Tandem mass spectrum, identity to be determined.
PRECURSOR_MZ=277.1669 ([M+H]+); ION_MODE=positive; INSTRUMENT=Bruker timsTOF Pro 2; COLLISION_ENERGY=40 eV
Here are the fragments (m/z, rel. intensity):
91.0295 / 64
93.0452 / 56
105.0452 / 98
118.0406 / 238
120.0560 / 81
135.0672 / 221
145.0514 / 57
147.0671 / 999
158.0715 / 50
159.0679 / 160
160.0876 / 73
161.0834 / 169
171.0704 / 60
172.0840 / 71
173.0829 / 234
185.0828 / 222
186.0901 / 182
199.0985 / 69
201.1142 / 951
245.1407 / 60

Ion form [M+H]+; neutral M computed as 277.1669 - 1.0073 = 276.1596.
10 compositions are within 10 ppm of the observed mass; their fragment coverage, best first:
C14H20N4O2 +3.6 ppm, 91%
C12H25N2O3P -2.4 ppm, 80%
C13H24O6 +8.5 ppm, 70%
Selected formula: C14H20N4O2 (error +3.6 ppm, RDBE 7).
Fragment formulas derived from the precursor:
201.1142 C11H13N4+, loss of C3H8O2
185.0828 C10H9N4+, loss of C4H12O2
173.0829 C9H9N4+, loss of C5H12O2
147.0671 C7H7N4+, loss of C7H14O2
118.0406 C6H4N3+, loss of C8H17NO2
The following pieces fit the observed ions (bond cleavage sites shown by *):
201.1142 *CN(CC(*)(C)C)c1nc(C)cc(C#N)n1
185.0828 *N(CC(*)(C)C)c1nc(C)cc(C#N)n1
118.0406 *c1nc(C)cc(C#N)n1
Solution: 2-[6-(methoxymethyl)-2,2-dimethylmorpholin-4-yl]-6-methylpyrimidine-4-carbonitrile (C14H20N4O2), SMILES COCC1CN(c2nc(C)cc(C#N)n2)CC(C)(C)O1.
